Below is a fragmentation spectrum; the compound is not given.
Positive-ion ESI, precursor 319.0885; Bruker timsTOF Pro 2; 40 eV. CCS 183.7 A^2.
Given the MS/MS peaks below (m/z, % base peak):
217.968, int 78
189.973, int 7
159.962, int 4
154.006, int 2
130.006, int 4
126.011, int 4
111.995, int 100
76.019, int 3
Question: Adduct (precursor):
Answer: [M+H]+
Question: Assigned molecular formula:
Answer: C13H19ClN2O3S
Question: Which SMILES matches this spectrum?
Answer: CC(C)N(C(=O)CS(=O)(=O)c1ncccc1Cl)C(C)C
